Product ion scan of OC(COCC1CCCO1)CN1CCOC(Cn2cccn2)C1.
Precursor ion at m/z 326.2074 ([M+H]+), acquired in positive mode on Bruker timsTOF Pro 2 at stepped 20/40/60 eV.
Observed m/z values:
0-5%:
206.1287 [C11H16N3O+] / 114.0914 [C6H12NO+] / 100.0759 [C5H10NO+] / 81.0445 [C4H5N2+] / 70.0651 [C4H8N+] / 258.1696 [C13H24NO4+] / 80.0494 [C5H6N+] / 308.1980 [C16H26N3O3+]
5-30%:
107.0607 [C6H7N2+] / 125.0713 [C6H9N2O+] / 112.0759 [C6H10NO+] / 180.1136 [C9H14N3O+] / 224.1392 [C11H18N3O2+] / 138.0917 [C8H12NO+]
30-100%:
326.2079 [C16H28N3O4+]
Ion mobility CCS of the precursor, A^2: 172.0
